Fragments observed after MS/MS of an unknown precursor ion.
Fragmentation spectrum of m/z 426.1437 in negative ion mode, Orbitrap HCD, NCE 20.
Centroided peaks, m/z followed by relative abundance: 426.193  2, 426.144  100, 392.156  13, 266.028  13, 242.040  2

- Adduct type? [M-H]-
- Formula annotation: C18H23F6N3S
- Output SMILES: CN(C)C1CCCCC1NC(=S)NCc1cc(C(F)(F)F)cc(C(F)(F)F)c1
